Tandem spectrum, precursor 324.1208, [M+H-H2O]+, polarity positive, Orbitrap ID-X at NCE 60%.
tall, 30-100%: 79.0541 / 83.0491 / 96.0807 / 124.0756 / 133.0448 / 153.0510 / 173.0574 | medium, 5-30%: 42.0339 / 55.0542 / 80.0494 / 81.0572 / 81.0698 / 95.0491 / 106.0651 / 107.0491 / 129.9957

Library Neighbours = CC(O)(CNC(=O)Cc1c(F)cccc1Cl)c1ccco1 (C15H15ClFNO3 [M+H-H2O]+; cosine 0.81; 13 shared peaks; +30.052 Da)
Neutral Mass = 341.1239
Formula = C17H18F3NO3
Fragments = 173.0574 C9H8F3+, 153.0510 C9H7F2+, 133.0448 C9H6F+, 124.0756 C7H10NO+, 107.0491 C7H7O+, 96.0807 C6H10N+, 83.0491 C5H7O+, 79.0541 C6H7+
Smiles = CC(O)(CNC(=O)CCc1ccc(C(F)(F)F)cc1)c1ccco1
